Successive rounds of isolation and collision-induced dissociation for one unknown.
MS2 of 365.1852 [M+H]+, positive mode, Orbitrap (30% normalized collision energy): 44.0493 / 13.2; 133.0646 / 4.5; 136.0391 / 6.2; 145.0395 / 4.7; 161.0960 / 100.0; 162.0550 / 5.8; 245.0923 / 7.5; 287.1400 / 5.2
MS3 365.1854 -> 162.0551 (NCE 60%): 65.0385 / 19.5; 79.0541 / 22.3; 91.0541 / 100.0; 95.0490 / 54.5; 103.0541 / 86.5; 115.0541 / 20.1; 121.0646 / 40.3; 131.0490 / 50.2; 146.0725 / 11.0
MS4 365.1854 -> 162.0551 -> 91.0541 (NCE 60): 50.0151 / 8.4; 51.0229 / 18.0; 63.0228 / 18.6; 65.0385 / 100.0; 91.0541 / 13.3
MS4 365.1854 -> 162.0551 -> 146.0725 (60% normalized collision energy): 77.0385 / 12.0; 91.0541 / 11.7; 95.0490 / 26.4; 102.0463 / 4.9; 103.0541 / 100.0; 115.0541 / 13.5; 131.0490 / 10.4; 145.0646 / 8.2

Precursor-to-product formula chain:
C22H25N2O3+ -(C13H17NO)-> C9H8NO2+ -(C2HNO2)-> C7H7+
{"formula": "C22H24N2O3", "smiles": "COc1ccccc1C1(CNC(=O)C2CN(C)C(=O)c3ccccc32)CC1"}
